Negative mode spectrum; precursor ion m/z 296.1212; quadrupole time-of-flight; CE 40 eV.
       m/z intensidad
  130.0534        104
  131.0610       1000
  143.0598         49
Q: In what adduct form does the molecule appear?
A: [M-H]-
Q: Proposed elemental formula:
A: C17H16FN3O
Q: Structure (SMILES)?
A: Cc1ccc(F)cc1C(=O)NCCc1nc2ccccc2[nH]1
